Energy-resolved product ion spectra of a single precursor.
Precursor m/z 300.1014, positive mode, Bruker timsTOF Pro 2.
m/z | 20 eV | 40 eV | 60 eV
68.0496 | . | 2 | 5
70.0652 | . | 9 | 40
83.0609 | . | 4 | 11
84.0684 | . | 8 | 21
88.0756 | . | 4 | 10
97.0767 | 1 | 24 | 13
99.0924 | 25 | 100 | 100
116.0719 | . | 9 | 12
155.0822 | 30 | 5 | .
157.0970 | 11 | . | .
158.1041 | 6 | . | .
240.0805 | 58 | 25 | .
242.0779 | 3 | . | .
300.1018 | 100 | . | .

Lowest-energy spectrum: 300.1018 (C12H18N3O4S+) on top. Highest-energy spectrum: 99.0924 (C5H11N2+) on top.
{"adduct": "[M+H]+", "fragments": "240.0805 C10H14N3O2S+, 157.0970 C7H13N2O2+, 155.0822 C7H11N2O2+, 116.0719 C5H10NO2+, 99.0924 C5H11N2+, 97.0767 C5H9N2+, 88.0756 C4H10NO+, 84.0684 C4H8N2+", "formula": "C12H17N3O4S", "smiles": "COC(=O)CN1CCN(S(=O)(=O)c2cccnc2)CC1"}
